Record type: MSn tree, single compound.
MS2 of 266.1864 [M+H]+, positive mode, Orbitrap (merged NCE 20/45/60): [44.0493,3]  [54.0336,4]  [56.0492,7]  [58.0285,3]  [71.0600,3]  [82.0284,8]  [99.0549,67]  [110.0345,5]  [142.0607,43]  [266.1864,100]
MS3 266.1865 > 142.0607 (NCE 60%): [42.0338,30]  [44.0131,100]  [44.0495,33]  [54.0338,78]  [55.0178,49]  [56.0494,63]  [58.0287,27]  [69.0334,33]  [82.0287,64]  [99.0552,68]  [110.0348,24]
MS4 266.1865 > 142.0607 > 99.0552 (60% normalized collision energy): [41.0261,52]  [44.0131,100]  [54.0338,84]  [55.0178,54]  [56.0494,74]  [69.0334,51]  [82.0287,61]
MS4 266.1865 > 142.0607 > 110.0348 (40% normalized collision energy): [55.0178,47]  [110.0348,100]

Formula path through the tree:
C14H24N3O2+ -(C9H16)-> C5H8N3O2+ -(CHNO)-> C4H7N2O+
C14H24N3O2+ -(C9H16)-> C5H8N3O2+ -(CH4O)-> C4H4N3O+
formula: C14H23N3O2
smiles: CCC(NC(=O)c1cc(=O)[nH]n1C)C1CCCCC1
